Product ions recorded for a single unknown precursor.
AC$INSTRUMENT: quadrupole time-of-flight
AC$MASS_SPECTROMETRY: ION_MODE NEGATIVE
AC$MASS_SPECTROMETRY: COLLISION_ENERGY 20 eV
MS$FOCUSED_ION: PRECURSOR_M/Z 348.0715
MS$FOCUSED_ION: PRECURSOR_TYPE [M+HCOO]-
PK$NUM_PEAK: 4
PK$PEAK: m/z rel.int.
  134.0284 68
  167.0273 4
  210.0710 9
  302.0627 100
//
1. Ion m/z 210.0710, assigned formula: C9H12N3OS-
2. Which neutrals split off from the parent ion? CH2O2 (formic acid from the adduct) to 302.0627
3. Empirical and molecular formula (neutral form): C11H17N3O3S2
4. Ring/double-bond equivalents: 5
5. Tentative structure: Cc1nc(CCNC(=O)N2CCS(=O)(=O)CC2)cs1
